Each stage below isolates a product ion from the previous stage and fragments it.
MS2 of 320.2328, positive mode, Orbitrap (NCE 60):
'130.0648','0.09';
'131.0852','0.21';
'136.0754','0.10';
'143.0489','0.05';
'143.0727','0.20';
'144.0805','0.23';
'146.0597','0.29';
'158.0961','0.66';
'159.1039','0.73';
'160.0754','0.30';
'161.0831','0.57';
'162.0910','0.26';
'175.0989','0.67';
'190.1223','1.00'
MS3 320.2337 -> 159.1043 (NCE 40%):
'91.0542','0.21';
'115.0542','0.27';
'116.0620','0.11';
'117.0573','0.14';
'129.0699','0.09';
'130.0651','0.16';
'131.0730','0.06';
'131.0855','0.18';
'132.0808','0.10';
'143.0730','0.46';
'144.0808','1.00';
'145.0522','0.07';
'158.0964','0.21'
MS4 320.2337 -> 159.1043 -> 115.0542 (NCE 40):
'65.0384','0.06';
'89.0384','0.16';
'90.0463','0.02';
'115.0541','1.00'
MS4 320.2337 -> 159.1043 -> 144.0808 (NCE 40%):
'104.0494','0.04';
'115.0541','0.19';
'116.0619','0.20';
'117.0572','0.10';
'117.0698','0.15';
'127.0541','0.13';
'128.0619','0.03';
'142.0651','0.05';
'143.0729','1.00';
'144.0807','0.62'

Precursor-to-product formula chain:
C18H30N3O2+ -(C7H17N2O2)-> C11H13N+ -(C2H6N)-> C9H7+
C18H30N3O2+ -(C7H17N2O2)-> C11H13N+ -(CH3)-> C10H10N+
Ion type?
[M+H]+
Elemental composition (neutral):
C18H29N3O2
Proposed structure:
COc1c(N)ccc2c1CCCC(N1CCN(CCO)CC1)C2
